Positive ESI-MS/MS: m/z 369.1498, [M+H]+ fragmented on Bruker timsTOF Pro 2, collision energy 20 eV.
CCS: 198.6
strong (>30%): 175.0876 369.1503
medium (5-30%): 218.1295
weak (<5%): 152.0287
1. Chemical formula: C18H20N6OS
2. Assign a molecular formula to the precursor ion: C18H21N6OS+
3. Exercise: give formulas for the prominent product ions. 218.1295 C12H16N3O+; 175.0876 C10H11N2O+
4. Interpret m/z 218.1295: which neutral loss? C6H5N3S
5. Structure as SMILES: O=C(NCCNc1ncnc2sccc12)c1ccc(NCC2CC2)nc1
